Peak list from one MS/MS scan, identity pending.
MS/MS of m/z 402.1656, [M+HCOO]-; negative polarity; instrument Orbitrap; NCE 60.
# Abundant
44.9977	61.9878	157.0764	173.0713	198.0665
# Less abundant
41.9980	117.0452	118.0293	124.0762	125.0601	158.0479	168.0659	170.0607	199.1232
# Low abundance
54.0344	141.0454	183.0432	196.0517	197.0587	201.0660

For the [M+HCOO]- case the neutral comes to 402.1656 - 44.9982 = 357.1674 Da.
formula_candidates=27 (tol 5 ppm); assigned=C19H23N3O4; error=-4.1 ppm; rdbe=10
Consistent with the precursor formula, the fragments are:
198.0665 C11H8N3O-, loss of C9H16O5
173.0713 C10H9N2O-, loss of C10H15NO5
157.0764 C10H9N2-, loss of C10H15NO6
44.9977 CHO2-, loss of C19H23N3O4
41.9980 CNO-, loss of C19H24N2O5; cyanate
Putative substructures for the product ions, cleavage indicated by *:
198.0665 *NC(=O)c1cn(C)nc1-c1ccccc1*
157.0764 *c1ccccc1-c1nn(C)cc1*
Assigned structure COc1ccccc1-c1nn(C)cc1C(=O)NC1CCC(C(=O)O)CC1; molecular formula C19H23N3O4.
